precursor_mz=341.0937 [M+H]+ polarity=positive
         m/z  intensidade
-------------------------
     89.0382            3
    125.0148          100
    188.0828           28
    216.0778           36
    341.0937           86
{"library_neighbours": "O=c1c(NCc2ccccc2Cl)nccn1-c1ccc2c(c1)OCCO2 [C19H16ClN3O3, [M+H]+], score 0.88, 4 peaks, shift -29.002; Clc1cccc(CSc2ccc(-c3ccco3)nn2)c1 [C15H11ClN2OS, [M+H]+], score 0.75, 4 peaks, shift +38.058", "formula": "C20H17ClO3", "fragments": "216.0778 C13H12O3+, 188.0828 C12H12O2+, 125.0148 C7H6Cl+, 89.0382 C7H5+", "smiles": "c12c(c3ccc(OCc4ccccc4Cl)cc3oc1=O)CCCC2", "instrument": "Orbitrap ID-X", "collision_energy": "stepped or merged NCE 20/45/60"}
